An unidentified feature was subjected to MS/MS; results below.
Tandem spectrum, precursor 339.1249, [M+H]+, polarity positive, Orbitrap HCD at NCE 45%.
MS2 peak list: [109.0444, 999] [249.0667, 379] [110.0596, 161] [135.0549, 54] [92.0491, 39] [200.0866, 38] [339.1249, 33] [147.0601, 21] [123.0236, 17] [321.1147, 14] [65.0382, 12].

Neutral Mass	338.1179
Precursor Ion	C18H16FN4O2+
Fragments	135.0549 C7H7N2O+, 109.0444 C7H6F+, 92.0491 C6H6N+
Diagnostic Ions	109.0444 = fluorobenzyl
Formula	C18H15FN4O2
Rdbe	13
Groups	amide; benzene ring; pyridine; aryl fluoride
Smiles	Cc1cccc(NC(=O)c2ccc(=O)n(Cc3cccc(F)c3)n2)n1
